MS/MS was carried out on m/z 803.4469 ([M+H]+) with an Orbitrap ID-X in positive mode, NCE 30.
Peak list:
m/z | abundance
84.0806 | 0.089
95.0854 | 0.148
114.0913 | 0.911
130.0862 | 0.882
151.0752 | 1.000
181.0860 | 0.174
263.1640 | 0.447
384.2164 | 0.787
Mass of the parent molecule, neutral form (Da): 802.4404
Calculated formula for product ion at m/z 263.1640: C16H23O3+
Mass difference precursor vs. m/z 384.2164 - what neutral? C23H33NO6
Can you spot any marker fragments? 84.0806 = tetrahydropyridinium (piperidine type)
Chemical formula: C46H62N2O10
Identify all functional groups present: ester; amide; methoxy; tertiary amine; benzene ring; piperidine; morpholine
Compound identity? SAFit2
What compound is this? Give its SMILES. COc1ccc(CCC(OC(=O)C2CCCCN2C(=O)C(c2cc(OC)c(OC)c(OC)c2)C2CCCCC2)c2cccc(OCCN3CCOCC3)c2)cc1OC
